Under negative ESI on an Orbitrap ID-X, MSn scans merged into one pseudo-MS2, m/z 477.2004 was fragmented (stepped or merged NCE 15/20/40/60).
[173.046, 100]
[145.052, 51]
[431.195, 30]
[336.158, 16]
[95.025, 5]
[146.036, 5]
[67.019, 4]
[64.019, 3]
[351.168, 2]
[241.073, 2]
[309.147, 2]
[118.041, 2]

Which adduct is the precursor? [M+HCOO]-. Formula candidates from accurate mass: C22H24N8O2 (-0.1 ppm), C22H32N4OS2 (+1.0 ppm), C18H33Cl2F3N4 (-2.9 ppm); 73 CHNOPSFCl formulas within 5 ppm. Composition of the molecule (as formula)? C22H24N8O2. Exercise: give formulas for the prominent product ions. 431.195 C22H23N8O2-; 336.158 C17H18N7O-; 173.046 C8H5N4O-; 145.052 C7H5N4-; 67.019 C4H3O-. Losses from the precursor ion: CH2O2 (formic acid from the adduct) to 431.195. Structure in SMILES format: c1cc2nnc(CCC(=O)N3CCN(c4ccccn4)CC3)n2nc1NCc1ccco1.
